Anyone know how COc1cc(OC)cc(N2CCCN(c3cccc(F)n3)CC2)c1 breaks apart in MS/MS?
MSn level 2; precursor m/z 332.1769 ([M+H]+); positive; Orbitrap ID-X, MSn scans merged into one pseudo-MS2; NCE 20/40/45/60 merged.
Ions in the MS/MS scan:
big peaks (> 30 %) at m/z 332.177, 125.051, 153.082, 114.035, 139.067.
mid-size peaks (5–30 %) at m/z 166.086, 76.018, 192.102.
